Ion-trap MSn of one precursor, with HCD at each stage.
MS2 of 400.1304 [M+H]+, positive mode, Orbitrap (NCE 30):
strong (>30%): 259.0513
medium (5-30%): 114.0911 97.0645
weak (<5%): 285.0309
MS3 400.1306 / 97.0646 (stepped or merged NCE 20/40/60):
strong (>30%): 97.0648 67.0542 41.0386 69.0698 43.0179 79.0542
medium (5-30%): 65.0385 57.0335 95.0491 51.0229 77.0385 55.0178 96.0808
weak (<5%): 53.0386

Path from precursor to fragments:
C18H21F3N3O2S+, minus C12H12F3N3OS gives C6H9O+
formula	C18H20F3N3O2S
smiles	FC(F)(F)c1ccc(Cc2cnc(NC(=O)C(N)C3CCOCC3)s2)cc1
